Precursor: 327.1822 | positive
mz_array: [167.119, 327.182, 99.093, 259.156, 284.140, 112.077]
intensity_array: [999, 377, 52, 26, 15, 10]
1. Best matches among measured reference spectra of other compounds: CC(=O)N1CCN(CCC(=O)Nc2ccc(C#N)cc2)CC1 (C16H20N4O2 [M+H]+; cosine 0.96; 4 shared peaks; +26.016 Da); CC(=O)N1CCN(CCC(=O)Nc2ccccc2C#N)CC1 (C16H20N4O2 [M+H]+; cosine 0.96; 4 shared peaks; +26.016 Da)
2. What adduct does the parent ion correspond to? [M+H]+
3. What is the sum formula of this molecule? C18H22N4O2
4. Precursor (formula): C18H23N4O2+
5. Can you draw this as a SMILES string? N#Cc1ccc(NC(=O)CCN2CCN(C(=O)C3CC3)CC2)cc1
6. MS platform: Bruker timsTOF Pro 2
7. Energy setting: 20 eV
8. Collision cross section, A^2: 193.1
